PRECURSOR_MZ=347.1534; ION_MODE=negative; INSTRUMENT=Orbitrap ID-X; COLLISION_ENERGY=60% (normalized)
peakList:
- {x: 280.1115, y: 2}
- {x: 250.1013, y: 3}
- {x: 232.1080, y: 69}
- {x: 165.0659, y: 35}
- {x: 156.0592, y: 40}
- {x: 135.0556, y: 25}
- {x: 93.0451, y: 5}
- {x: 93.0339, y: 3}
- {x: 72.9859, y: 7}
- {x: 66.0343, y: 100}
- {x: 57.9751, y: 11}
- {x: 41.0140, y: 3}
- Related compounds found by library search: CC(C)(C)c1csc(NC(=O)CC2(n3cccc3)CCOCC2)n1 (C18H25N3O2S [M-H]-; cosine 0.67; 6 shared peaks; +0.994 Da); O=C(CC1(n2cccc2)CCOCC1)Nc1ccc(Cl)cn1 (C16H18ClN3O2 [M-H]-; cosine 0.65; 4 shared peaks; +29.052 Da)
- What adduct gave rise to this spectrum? [M-H]-
- Candidate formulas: C14H26Cl2N6 (+3.1 ppm), C17H24N4O2S (-3.8 ppm), C17H29FO2S2 (+4.0 ppm); 29 CHNOPSFCl formulas within 5 ppm
- Formula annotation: C17H24N4O2S
- Annotate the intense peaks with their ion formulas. 156.0592 C6H10N3S-; 135.0556 C7H7N2O-; 66.0343 C4H4N-
- Substructure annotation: amide
- Canonical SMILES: CC(C)Cc1nnc(NC(=O)CC2(n3cccc3)CCOCC2)s1
- Title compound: EiM08-38804
